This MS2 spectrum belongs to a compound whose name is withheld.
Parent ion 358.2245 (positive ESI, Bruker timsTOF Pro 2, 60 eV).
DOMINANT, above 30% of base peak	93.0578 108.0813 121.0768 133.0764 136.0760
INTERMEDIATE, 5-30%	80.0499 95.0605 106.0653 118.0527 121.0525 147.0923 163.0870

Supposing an [M+H]+ ion, M works out to 358.2245 - 1.0073 = 357.2172 Da.
Elemental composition C19H27N5O2 (+2.1 ppm, RDBE 9), picked from 29 formulas within 10 ppm.
Main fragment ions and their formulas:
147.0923 C9H11N2+, loss of C10H17N3O2
136.0760 C8H10NO+, loss of C11H18N4O
133.0764 C8H9N2+, loss of C11H19N3O2
121.0768 C7H9N2+, loss of C12H19N3O2
108.0813 C7H10N+, loss of C12H18N4O2
106.0653 C7H8N+, loss of C12H20N4O2
95.0605 C5H7N2+, loss of C14H21N3O2
93.0578 C6H7N+, loss of C13H21N4O2
80.0499 C5H6N+, loss of C14H22N4O2
Candidate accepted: CC(C)c1[nH]ccc1C(=O)NCC1CCC(=O)N(C)C1c1cnn(C)c1, C19H27N5O2.
